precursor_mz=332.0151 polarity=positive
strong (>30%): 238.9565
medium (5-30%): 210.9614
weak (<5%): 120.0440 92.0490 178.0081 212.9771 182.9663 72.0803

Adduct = [M+H]+
Candidate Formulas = C14H9N3O3S2 (-2.1 ppm), C16H10ClNO3S (+2.5 ppm), C11H10NO9P (-4.5 ppm); 46 CHNOPSFCl formulas within 5 ppm
Formula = C16H10ClNO3S
Fragments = 238.9565 C10H4ClO3S+, 210.9614 C9H4ClO2S+, 120.0440 C7H6NO+
Groups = amide, benzene ring, thiophene, aryl chloride
Smiles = O=C(Nc1ccccc1)c1sc2cc3c(cc2c1Cl)OCO3
Instrument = Orbitrap ID-X
Collision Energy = 45% (normalized)
